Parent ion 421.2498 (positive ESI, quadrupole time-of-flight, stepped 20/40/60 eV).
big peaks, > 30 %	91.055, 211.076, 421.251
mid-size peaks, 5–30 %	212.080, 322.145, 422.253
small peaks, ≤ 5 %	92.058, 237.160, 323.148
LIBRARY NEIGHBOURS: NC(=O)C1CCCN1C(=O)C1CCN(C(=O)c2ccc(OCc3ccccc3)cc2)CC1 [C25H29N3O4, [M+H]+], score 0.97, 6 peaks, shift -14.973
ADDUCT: [M+H]+
NEUTRAL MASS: 420.2413
CANDIDATE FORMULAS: C15H35ClF2N6O3 (-0.5 ppm), C16H30F6N6 (-2.6 ppm), C26H32N2O3 (+2.9 ppm), C14H32F4N8S (+4.4 ppm), C19H37FN4OS2 (+7.7 ppm); 70 CHNOPSFCl formulas within 10 ppm
FORMULA: C26H32N2O3
FRAGMENTS: 322.145 C20H20NO3+; 211.076 C14H11O2+; 91.055 C7H7+
DIAGNOSTIC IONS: 91.055 = benzyl/tropylium
RDBE: 12
SMILES: O=C(c1ccc(OCc2ccccc2)cc1)N1CCC(C(=O)N2CCCCCC2)CC1
